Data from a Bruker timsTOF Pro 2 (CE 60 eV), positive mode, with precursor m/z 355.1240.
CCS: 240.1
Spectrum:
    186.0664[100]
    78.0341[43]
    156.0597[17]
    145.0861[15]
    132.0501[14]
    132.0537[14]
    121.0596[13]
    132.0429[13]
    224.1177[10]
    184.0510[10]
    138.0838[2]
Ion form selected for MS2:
[M+H]+
What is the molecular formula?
C18H18N4O2S
What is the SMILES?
Cc1c(C(=O)Nc2cccc(CS(C)=O)c2)cnn1-c1ccccn1
Compound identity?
N-[3-(methanesulfinylmethyl)phenyl]-5-methyl-1-(pyridin-2-yl)-1H-pyrazole-4-carboxamide
